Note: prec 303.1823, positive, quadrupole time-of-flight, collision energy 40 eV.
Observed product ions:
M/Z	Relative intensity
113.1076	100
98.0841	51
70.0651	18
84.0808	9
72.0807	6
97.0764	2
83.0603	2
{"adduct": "[M+H]+", "fragments": "113.1076 C6H13N2+; 98.0841 C5H10N2+; 84.0808 C5H10N+; 72.0807 C4H10N+; 70.0651 C4H8N+", "formula": "C16H22N4O2", "name": "1-{[3-(3-methoxy-4-methylphenyl)-1,2,4-oxadiazol-5-yl]methyl}-3-methylpiperazine", "smiles": "COc1cc(-c2noc(CN3CCNC(C)C3)n2)ccc1C"}
